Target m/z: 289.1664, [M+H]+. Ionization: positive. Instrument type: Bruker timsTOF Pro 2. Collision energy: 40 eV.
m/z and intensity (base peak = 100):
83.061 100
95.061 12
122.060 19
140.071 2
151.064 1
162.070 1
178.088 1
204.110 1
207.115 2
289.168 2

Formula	C15H20N4O2
Smiles	COc1ccc(C2OCCC2NCc2cncn2C)cn1
